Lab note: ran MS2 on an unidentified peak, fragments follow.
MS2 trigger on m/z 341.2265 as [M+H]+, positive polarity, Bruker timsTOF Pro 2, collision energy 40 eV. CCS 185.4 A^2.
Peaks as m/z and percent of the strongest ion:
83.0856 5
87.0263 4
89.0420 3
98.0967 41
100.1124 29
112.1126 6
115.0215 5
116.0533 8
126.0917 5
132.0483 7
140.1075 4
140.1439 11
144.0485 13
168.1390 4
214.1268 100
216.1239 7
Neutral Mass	340.2184
Precursor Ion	C18H33N2O2S+
Fragments	214.1268 C11H20NOS+; 144.0485 C6H10NOS+; 140.1439 C9H18N+; 132.0483 C5H10NOS+; 116.0533 C5H10NS+; 112.1126 C7H14N+; 100.1124 C6H14N+; 98.0967 C6H12N+
Formula	C18H32N2O2S
Rdbe	4
Groups	amide, thioether, pyrrolidine
Smiles	CC1CCN(C(=O)CSC(C)(C)C(=O)N2CCC(C)C2C)C1C
